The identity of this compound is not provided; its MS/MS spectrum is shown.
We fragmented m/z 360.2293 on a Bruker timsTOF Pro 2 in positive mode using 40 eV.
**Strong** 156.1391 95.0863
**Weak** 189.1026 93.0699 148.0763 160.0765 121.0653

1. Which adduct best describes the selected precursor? [M+H]+
2. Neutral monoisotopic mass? 359.2209
3. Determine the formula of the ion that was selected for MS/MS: C20H30N3O3+
4. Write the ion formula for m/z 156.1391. C9H18NO+
5. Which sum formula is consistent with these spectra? C20H29N3O3
6. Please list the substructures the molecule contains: alcohol, tertiary amine, benzene ring
7. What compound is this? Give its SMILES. Cc1cc(C)cc(OCc2noc(CN(C)C3CCC(CO)CC3)n2)c1
